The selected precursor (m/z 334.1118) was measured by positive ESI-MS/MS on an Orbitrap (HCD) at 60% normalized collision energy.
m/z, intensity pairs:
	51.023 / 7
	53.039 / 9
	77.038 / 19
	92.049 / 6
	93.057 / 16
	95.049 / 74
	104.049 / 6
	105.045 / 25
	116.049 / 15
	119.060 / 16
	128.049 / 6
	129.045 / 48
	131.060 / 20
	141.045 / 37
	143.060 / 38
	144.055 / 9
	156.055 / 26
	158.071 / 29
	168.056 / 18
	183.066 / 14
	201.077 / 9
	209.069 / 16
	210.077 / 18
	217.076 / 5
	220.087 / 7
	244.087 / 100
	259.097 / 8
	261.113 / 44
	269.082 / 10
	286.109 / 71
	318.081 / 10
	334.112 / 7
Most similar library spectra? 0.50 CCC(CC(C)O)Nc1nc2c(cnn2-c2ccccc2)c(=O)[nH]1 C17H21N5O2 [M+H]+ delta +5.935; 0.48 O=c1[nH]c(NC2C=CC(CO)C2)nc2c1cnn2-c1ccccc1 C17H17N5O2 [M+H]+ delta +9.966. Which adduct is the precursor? [M+H]+. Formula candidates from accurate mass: C11H25Cl2N3O2S (+0.2 ppm), C10H16F5N5S (-0.4 ppm), C18H15N5S (-0.9 ppm); 31 CHNOPSFCl formulas within 5 ppm. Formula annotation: C18H15N5S. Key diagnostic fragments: 77.038 = phenyl. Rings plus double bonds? 14. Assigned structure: CSc1nc(Nc2ccccc2)c2cnn(-c3ccccc3)c2n1.
